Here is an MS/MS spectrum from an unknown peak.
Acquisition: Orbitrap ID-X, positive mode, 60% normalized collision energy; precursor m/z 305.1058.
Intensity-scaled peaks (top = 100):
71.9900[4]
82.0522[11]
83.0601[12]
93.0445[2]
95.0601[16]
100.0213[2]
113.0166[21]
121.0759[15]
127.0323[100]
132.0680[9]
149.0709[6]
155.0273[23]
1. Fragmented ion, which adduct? [M+H]+
2. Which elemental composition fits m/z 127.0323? C5H7N2S+
3. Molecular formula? C14H16N4O2S
4. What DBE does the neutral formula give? 9
5. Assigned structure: CC(=O)Nc1ccc(NC(=O)CSc2nccn2C)cc1
